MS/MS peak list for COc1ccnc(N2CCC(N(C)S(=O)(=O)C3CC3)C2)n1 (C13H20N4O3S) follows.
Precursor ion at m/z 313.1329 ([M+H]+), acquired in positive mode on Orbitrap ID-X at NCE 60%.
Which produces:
178.0974|100
164.0817|28
150.0658|27
139.0737|54
138.0658|79
109.0756|59
109.0392|94
70.0647|44
